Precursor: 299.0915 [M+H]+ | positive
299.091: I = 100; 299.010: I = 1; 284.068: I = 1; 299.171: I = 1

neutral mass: 298.0841
candidate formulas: C17H14O5 (+0.3 ppm), C18H18S2 (-2.6 ppm), C8H8F2N10O (-2.8 ppm), C12H15ClN4O3 (+3.2 ppm); 24 CHNOPSFCl formulas within 5 ppm
formula: C17H14O5
instrument: Orbitrap ID-X
collision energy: NCE 20%
